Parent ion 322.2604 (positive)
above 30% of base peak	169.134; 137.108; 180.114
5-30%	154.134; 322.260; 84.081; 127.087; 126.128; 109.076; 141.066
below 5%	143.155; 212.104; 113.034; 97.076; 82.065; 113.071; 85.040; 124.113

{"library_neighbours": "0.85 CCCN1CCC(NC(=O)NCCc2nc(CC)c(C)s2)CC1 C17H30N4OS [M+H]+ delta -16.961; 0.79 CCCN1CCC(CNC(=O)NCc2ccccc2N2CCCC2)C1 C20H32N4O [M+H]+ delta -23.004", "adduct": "[M+H]+", "neutral_mass": "321.2529", "formula": "C17H31N5O", "fragments": "180.114 C9H14N3O+, 169.134 C9H17N2O+, 154.134 C8H16N3+, 137.108 C8H13N2+, 127.087 C6H11N2O+, 126.128 C8H16N+, 109.076 C6H9N2+, 84.081 C5H10N+", "diagnostic_ions": "84.081 = tetrahydropyridinium (piperidine type)", "smiles": "Cc1cc(C)n(CCCNC(=O)NC2CCN(C(C)C)CC2)n1", "instrument": "Bruker timsTOF Pro 2", "collision_energy": "20/40/60 eV combined", "ccs": "179.8"}
